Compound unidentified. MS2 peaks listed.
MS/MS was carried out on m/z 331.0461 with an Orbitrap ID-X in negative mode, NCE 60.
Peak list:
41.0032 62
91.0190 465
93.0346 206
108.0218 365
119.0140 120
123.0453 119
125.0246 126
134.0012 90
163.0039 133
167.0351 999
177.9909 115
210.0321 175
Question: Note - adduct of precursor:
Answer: [M-H]-
Question: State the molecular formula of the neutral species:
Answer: C16H12O8
Question: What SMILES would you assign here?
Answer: COC(=O)c1cc(O)c(C(=O)c2c(O)cccc2C(=O)O)c(O)c1
